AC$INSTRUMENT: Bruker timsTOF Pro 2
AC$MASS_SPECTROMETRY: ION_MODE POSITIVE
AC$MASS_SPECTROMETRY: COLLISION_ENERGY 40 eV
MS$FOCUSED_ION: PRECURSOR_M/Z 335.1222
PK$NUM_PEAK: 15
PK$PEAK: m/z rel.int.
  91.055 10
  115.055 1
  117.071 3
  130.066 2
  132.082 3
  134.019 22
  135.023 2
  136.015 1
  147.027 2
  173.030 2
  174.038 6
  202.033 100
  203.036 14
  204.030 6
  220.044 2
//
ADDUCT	[M+H]+
NEUTRAL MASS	334.1140
CANDIDATE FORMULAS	C12H22F3O5P (-2.3 ppm), C20H18N2OS (+2.8 ppm), C11H18N4O8 (+7.4 ppm); 76 CHNOPSFCl formulas within 10 ppm
FORMULA	C20H18N2OS
PRECURSOR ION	C20H19N2OS+
DIAGNOSTIC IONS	91.055 = benzyl/tropylium
NAME	2-(2-benzyl-1,3-thiazole-4-carbonyl)-1,2,3,4-tetrahydroisoquinoline
SMILES	C(c1ccccc1)c1nc(C(=O)N2CCc3ccccc3C2)cs1
